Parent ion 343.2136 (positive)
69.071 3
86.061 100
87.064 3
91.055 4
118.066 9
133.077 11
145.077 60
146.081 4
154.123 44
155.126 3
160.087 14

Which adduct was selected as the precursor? [M+H]+. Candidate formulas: C11H28ClFN8O (+1.3 ppm), C19H26N4O2 (+2.2 ppm), C17H31N2O3P (-2.6 ppm), C19H34OS2 (+3.6 ppm), C9H30N10S2 (-9.7 ppm); 33 CHNOPSFCl formulas within 10 ppm. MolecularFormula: C19H26N4O2. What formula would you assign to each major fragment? 160.087 C9H10N3+, 154.123 C9H16NO+, 145.077 C9H9N2+, 133.077 C8H9N2+, 118.066 C8H8N+, 91.055 C7H7+, 86.061 C4H8NO+. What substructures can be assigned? amide; tertiary amine; benzene ring; morpholine; imidazole. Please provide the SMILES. c12ccc(C)cc1nc(CNC(=O)C1COCCN1CC1CCC1)[nH]2. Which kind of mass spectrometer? Bruker timsTOF Pro 2. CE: 60 eV. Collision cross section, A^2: 188.1.
